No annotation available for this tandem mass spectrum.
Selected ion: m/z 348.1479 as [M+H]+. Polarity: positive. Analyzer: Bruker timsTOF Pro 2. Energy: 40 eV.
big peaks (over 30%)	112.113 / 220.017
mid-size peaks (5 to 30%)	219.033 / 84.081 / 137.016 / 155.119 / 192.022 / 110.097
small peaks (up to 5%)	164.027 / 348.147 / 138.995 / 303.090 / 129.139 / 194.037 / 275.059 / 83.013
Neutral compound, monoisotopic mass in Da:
347.1401
Which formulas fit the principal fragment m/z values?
220.017 C11H7ClNO2+, 219.033 C11H8ClN2O+, 155.119 C8H15N2O+, 112.113 C7H14N+, 84.081 C5H10N+
Neutral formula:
C18H22ClN3O2
What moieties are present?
amide; tertiary amine; benzene ring; piperidine; aryl chloride
Putative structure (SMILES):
CCN1CCC(NC(=O)Cc2coc(-c3ccc(Cl)cc3)n2)CC1
Name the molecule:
2-[2-(4-chlorophenyl)-1,3-oxazol-4-yl]-N-(1-ethylpiperidin-4-yl)acetamide
